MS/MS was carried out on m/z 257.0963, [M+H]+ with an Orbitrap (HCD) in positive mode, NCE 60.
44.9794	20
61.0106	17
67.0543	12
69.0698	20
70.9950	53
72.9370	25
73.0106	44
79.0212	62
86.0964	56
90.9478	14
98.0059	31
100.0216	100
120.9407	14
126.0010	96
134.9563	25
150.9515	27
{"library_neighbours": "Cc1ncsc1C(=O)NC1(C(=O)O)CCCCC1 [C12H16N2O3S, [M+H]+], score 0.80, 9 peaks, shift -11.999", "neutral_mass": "256.0882", "formula": "C11H16N2O3S", "fragments": "126.0010 C5H4NOS+; 100.0216 C4H6NS+; 98.0059 C4H4NS+; 86.0964 C5H12N+; 69.0698 C5H9+", "rdbe": "5", "groups": "carboxylic acid, amide, thiazole", "smiles": "Cc1ncsc1C(=O)NC(C(=O)O)C(C)(C)C"}
